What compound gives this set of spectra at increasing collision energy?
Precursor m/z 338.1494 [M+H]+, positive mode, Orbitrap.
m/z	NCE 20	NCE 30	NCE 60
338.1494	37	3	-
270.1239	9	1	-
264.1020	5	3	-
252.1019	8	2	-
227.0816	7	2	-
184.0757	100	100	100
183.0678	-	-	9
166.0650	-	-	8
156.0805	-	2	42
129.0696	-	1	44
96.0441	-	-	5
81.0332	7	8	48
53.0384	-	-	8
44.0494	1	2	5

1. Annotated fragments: 184.0757 C12H10NO+; 156.0805 C11H10N+; 81.0332 C5H5O+
2. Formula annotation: C19H19N3O3
3. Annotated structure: CN(Cc1cccnc1Oc1ccccc1)C(=O)NCc1ccco1
4. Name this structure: 3-[(FURAN-2-YL)METHYL]-1-METHYL-1-[(2-PHENOXYPYRIDIN-3-YL)METHYL]UREA
